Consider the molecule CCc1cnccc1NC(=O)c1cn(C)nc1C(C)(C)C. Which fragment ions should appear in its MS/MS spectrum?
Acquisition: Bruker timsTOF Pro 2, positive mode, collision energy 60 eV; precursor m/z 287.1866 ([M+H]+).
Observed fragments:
77.0391: 0.10 "C6H5+",
79.0548: 0.11,
80.0500: 0.25 "C5H6N+",
81.0574: 0.11,
94.0655: 0.10 "C6H8N+",
95.0608: 0.30 "C5H7N2+",
96.0683: 0.14,
106.0655: 0.18 "C7H8N+",
107.0609: 0.39 "C6H7N2+",
109.0400: 0.21 "C5H5N2O+",
109.0766: 0.11 "C6H9N2+",
121.0763: 0.69 "C7H9N2+",
122.0839: 0.61 "C7H10N2+",
123.0556: 1.00 "C6H7N2O+",
132.0683: 0.15 "C8H8N2+",
137.0714: 0.08 "C7H9N2O+",
147.0922: 0.18 "C9H11N2+",
149.0712: 0.08 "C8H9N2O+",
150.0792: 0.25 "C8H10N2O+",
165.1027: 0.44 "C9H13N2O+"
CCS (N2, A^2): 178.5
